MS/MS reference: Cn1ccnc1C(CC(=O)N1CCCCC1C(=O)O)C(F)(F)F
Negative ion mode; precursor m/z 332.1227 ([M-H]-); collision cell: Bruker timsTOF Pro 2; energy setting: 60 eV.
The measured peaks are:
91.031 2
109.020 2
115.030 3 C7H3N2-
116.025 3
117.046 3 C7H5N2-
128.072 100 C6H10NO2-
131.049 3
135.036 3 C7H4FN2-
143.026 5
156.056 2
159.044 2
164.040 3
